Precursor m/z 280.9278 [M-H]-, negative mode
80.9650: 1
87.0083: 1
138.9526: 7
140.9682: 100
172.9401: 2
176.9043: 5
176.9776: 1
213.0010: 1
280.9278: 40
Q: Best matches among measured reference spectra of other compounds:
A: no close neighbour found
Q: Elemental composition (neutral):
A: C4H10O6S4
Q: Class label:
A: Organosulfonic acids and derivatives
Q: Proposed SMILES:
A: O=S(=O)(O)CCSSCCS(=O)(=O)O
Q: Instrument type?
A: Orbitrap ID-X
Q: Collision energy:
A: NCE 20
